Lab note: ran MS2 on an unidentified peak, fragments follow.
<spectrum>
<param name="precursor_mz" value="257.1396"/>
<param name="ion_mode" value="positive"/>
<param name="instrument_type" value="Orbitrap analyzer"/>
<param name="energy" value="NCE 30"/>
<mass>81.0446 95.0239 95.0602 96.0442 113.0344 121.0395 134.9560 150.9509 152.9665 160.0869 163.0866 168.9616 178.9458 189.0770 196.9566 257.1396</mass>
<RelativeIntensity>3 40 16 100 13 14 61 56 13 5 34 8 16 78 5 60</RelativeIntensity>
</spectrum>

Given [M+H]+, one obtains M = 257.1396 - 1.0073 = 256.1323 Da.
Candidate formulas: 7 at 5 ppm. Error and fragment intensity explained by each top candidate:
C14H16N4O -0.3 ppm, 63%
C6H18ClFN8 -1.5 ppm, 17%
C14H24S2 +1.5 ppm, 17%
C11H17FN4O2 -4.8 ppm, 47%
Record: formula C14H16N4O; mass accuracy -0.3 ppm; RDBE 9; chosen by fragment support.
MS2 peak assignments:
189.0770 C9H9N4O+, loss of C5H8
163.0866 C9H11N2O+, loss of C5H6N2
121.0395 C6H5N2O+, loss of C8H12N2
95.0602 C5H7N2+, loss of C9H10N2O
95.0239 C4H3N2O+, loss of C10H14N2
For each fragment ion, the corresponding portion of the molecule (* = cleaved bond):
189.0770 *n1nccc1C(=O)Nc1ccncc1
163.0866 *C(=O)c1ccnn1C1CCCC1
121.0395 *C(=O)Nc1ccncc1
95.0602 *Nc1ccncc1
The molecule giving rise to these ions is C(=O)(Nc1ccncc1)c1ccnn1C1CCCC1 (C14H16N4O).
